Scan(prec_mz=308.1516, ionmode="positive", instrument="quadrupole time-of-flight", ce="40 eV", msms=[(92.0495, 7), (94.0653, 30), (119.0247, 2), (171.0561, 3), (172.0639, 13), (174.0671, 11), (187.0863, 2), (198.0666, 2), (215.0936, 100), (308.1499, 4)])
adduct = [M+H]+
formula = C17H17N5O
precursor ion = C17H18N5O+
rdbe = 12
smiles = c1(NC(=O)c2cccc(C)n2)ccc(-n2nc(C)cc2C)nc1
